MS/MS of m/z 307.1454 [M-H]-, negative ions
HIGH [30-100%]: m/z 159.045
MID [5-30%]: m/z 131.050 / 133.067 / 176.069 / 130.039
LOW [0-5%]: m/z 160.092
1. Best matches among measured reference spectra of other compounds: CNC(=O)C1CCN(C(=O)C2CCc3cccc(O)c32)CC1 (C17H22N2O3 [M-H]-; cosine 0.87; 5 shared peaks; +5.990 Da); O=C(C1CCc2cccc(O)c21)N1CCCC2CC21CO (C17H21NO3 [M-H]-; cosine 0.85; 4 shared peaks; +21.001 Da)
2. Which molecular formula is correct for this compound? C19H20N2O2
3. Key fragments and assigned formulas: 159.045 C10H7O2-; 133.067 C9H9O-; 131.050 C9H7O-
4. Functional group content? amide; phenol; benzene ring; pyridine
5. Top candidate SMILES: c1cc(O)c2c(c1)CCC2C(=O)NC1CCc2ncccc2C1
6. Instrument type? Bruker timsTOF Pro 2
7. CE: 40 eV
8. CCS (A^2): 197.6
